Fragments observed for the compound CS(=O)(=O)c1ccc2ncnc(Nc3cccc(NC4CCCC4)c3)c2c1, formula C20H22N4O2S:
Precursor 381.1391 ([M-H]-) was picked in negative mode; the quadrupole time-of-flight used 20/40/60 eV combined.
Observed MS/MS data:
381.1402	100
312.0692	14
311.0614	6
302.1512	3
301.1471	5
261.1155	38
248.1069	7
247.0992	5
234.0918	16
233.0835	19
232.0762	4
CCS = 201.7
